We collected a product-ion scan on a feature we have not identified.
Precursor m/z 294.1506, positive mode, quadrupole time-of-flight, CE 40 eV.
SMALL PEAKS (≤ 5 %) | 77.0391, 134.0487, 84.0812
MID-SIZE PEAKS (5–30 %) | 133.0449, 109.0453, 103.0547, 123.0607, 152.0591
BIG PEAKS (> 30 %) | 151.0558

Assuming [M+H]+, subtracting the adduct gives 294.1506 - 1.0073 = 293.1433 Da for the neutral.
Got 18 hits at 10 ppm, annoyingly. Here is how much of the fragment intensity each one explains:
C16H20FNO3 +2.1 ppm, 95%
C19H19NO2 +6.0 ppm, 63%
C11H23N3O4S +8.2 ppm, 69%
C16H20FNO3 accounts for m/z 109.0453 as C7H6F+, something the runner-up C11H23N3O4S cannot do.
Given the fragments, C16H20FNO3 is the most plausible formula (+2.1 ppm; RDBE 7).
Explained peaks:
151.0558 C9H8FO+, loss of C7H13NO2
133.0449 C9H6F+, loss of C7H15NO3
123.0607 C8H8F+, loss of C8H13NO3
109.0453 C7H6F+, loss of C9H15NO3; fluorobenzyl
103.0547 C8H7+, loss of C8H14FNO3
77.0391 C6H5+, loss of C10H16FNO3; phenyl
Structural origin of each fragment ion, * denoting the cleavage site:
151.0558 *C(=O)c1cc(F)ccc1CC
123.0607 *c1cc(F)ccc1CC
109.0453 *Cc1ccc(F)cc1*
103.0547 *c1ccc(CC)c(*)c1
Final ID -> CCc1ccc(F)cc1C(=O)N1CCCCC1CC(=O)O | C16H20FNO3
